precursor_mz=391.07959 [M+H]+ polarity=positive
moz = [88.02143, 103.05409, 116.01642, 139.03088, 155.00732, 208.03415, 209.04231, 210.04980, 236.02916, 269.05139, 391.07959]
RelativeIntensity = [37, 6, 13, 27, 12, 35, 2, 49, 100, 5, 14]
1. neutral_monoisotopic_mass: 390.0717
2. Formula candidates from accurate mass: C18H16ClFN4OS (+1.5 ppm), C26H14O2S (+2.2 ppm), C11H20Cl2F4N2O4 (-3.4 ppm), C10H19F5N2O4S2 (+4.3 ppm); 103 CHNOPSFCl formulas within 5 ppm
3. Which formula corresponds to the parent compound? C18H16ClFN4OS
4. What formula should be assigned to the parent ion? C18H17ClFN4OS+
5. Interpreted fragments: 236.02916 C10H7FN3OS+; 210.04980 C9H9FN3S+; 208.03415 C9H7FN3S+; 139.03088 C8H8Cl+; 103.05409 C8H7+
6. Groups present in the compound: amide; benzene ring; pyridine; thiazole; aryl fluoride; aryl chloride
7. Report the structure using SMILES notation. Cc1nc(Nc2ccc(F)cn2)sc1C(=O)NCCc1ccc(Cl)cc1
8. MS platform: Orbitrap ID-X
9. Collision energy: NCE 45
